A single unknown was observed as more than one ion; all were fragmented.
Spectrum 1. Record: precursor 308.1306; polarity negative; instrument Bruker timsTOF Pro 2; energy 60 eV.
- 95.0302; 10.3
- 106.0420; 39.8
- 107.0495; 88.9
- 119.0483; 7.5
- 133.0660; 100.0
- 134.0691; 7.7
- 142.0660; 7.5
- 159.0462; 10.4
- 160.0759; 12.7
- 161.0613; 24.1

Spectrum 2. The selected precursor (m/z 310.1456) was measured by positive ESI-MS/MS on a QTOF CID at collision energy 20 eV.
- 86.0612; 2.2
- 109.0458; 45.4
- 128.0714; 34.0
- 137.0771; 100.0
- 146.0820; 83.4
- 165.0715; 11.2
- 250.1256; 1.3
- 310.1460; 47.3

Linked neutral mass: 309.1379 from 308.1306 as [M-H]-; 309.1383 from 310.1456 as [M+H]+
Elemental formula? C16H20FNO4. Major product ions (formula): from the [M+H]+ precursor, 165.0715 C10H10FO+; 146.0820 C6H12NO3+; 137.0771 C9H10F+; 128.0714 C6H10NO2+; 109.0458 C7H6F+. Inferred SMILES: CC(Cc1ccccc1F)C(=O)N1CCOC(CC(=O)O)C1.
